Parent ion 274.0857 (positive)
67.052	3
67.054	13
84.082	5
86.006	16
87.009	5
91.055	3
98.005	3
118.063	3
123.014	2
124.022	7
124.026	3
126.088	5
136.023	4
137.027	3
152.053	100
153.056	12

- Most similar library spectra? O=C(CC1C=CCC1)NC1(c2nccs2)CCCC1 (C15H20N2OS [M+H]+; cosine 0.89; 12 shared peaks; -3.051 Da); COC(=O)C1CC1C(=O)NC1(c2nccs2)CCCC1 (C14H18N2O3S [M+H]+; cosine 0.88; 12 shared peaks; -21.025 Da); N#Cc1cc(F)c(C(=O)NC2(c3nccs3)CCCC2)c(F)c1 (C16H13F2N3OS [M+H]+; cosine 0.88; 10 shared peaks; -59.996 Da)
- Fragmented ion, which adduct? [M+Na]+
- Possible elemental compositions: C13H14FNO3 (+2.8 ppm), C13H17NO2S (-6.1 ppm), C8H15ClFN5O (+6.2 ppm), C16H13NO2 (+7.4 ppm), C6H11F2N7O2 (+9.0 ppm); 16 CHNOPSFCl formulas within 10 ppm
- From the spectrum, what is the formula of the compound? C13H14FNO3
- How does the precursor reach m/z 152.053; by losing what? C5H7NaO2
- Predicted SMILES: CC(=O)Nc1ccc(F)c(C(=O)OCC2CC2)c1
- Instrument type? Bruker timsTOF Pro 2
- Collision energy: 40 eV
- Collision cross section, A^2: 163.6
